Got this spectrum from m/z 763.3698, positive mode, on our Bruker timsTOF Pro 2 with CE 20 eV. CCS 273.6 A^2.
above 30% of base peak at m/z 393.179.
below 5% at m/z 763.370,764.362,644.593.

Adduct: [2M+Na]+. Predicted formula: C21H26N2O4. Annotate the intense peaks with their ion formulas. 393.179 C21H26N2NaO4+.
